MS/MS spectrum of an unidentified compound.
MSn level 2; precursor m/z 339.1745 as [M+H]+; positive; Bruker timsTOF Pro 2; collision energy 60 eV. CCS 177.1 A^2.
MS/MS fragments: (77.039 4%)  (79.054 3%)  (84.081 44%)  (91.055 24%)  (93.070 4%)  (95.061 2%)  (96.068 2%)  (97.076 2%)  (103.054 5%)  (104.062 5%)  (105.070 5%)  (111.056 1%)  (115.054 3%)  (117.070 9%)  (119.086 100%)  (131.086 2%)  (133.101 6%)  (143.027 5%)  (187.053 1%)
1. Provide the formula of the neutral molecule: C17H26N2O3S
2. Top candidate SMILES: CNS(=O)(=O)C1CCCN(C(=O)CCc2ccc(C)cc2C)C1
